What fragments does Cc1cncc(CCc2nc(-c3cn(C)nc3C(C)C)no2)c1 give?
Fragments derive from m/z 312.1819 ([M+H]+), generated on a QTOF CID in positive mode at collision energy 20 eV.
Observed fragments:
-----
106.066 [7] "C7H8N+"
120.081 [86] "C8H10N+"
123.067 [4] "C5H7N4+"
148.076 [66]
165.114 [60] "C8H13N4+"
312.183 [100] "C17H22N5O+"
-----
Collision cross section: 180.6
